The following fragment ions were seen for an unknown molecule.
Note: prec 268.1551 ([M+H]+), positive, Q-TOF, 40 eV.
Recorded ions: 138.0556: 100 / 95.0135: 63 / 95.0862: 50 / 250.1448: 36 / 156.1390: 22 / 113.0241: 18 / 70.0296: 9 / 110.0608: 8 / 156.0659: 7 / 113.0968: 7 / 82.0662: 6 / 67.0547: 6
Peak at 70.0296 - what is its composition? C3H4NO+. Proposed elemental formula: C14H21NO4. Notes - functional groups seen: carboxylic acid; amide; morpholine. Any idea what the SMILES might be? O=C(O)C1CC1C(=O)N1CCOC2(CCCCC2)C1.
